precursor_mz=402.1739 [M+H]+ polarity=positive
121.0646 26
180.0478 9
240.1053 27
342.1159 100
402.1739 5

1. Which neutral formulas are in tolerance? C22H27NO4S (+1.4 ppm), C20H29F2NOS2 (+1.9 ppm), C16H29F2NO6S (-4.3 ppm); 52 CHNOPSFCl formulas within 5 ppm
2. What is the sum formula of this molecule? C22H27NO4S
3. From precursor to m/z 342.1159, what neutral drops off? C3H8O
4. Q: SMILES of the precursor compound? C(=O)(CCc1ccc(OC)cc1)Nc1sc2c(c1C(=O)OCCC)CCCC2
5. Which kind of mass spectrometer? Orbitrap ID-X
6. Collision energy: NCE 20
